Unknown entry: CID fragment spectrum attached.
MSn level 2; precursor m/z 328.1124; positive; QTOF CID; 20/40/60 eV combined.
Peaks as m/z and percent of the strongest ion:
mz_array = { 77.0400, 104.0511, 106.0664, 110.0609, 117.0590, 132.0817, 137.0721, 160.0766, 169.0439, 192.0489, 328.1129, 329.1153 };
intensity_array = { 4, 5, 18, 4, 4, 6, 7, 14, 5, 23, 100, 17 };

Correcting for [M+H]+, the parent compound comes out at 328.1124 - 1.0073 = 327.1051 Da.
Taking C17H17N3O2S from the 58 candidates at 10 ppm (+3.0 ppm error, RDBE 11).
With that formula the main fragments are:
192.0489 C10H10NOS+, loss of C7H8N2O
169.0439 C7H9N2OS+, loss of C10H9NO
160.0766 C10H10NO+, loss of C7H8N2OS
137.0721 C7H9N2O+, loss of C10H9NOS
132.0817 C9H10N+, loss of C8H8N2O2S
106.0664 C7H8N+, loss of C10H10N2O2S
104.0511 C7H6N+, loss of C10H12N2O2S
Putative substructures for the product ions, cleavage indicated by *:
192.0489 *SC1CCN(c2ccccc2)C1=O
169.0439 *Sc1nc(=O)ccn1C1CC1
160.0766 *C1CCN(c2ccccc2)C1=O
137.0721 *c1nc(=O)ccn1C1CC1
Verdict: 1-cyclopropyl-2-[(2-oxo-1-phenylpyrrolidin-3-yl)sulfanyl]-1,4-dihydropyrimidin-4-one, formula C17H17N3O2S, SMILES O=C1C(Sc2nc(=O)ccn2C2CC2)CCN1c1ccccc1.
